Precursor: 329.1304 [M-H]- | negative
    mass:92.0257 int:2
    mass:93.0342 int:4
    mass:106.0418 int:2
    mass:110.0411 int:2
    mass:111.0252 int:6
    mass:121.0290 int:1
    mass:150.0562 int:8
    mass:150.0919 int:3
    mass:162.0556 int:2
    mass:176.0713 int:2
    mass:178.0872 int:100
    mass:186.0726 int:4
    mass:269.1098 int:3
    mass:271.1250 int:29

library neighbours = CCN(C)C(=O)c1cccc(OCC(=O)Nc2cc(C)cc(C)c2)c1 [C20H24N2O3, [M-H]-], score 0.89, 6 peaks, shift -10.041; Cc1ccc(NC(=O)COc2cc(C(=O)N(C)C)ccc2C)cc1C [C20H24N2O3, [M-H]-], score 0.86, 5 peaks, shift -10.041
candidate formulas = C18H19FN2O3 (-0.9 ppm), C16H24FO4P (-5.9 ppm), C13H25ClF2N2OS (+9.9 ppm); 61 CHNOPSFCl formulas within 10 ppm
formula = C18H19FN2O3
precursor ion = C18H18FN2O3-
fragments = 271.1250 C16H16FN2O-, 178.0872 C10H12NO2-, 150.0562 C8H8NO2-, 93.0342 C6H5O-
smiles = c1(OCC(=O)Nc2cccc(F)c2)cccc(C(=O)N(C)CC)c1
name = N-ethyl-3-{[(3-fluorophenyl)carbamoyl]methoxy}-N-methylbenzamide
instrument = Bruker timsTOF Pro 2
collision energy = 40 eV
ccs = 186.7
